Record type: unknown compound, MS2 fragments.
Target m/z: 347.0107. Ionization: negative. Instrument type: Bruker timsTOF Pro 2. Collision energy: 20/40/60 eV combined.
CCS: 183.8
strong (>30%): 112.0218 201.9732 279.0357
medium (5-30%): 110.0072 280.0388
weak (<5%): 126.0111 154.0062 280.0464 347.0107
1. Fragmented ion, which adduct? [M-H]-
2. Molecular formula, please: C13H14ClFN2O2S2
3. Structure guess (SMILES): Cc1cnc(CCNS(=O)(=O)Cc2cc(Cl)ccc2F)s1
4. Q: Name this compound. 1-(5-chloro-2-fluorophenyl)-N-[2-(5-methyl-1,3-thiazol-2-yl)ethyl]methanesulfonamide
